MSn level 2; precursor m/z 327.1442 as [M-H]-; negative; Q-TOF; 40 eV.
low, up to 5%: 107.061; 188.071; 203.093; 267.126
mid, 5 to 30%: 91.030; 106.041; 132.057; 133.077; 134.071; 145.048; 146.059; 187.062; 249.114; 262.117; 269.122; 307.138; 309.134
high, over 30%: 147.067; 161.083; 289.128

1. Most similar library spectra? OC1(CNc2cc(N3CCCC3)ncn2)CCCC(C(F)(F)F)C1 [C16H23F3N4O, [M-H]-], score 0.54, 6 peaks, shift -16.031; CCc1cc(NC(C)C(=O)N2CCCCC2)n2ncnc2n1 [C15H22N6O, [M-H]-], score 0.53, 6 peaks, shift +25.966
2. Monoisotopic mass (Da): 328.1511
3. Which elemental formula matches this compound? C15H19F3N4O
4. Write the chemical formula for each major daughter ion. 289.128 C12H16F3N4O-; 161.083 C8H9N4-; 147.067 C7H7N4-
5. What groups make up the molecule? alcohol, pyrazole, trifluoromethyl
6. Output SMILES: Cc1cc2c(NCC3(O)CCCC(C(F)(F)F)C3)nccn2n1
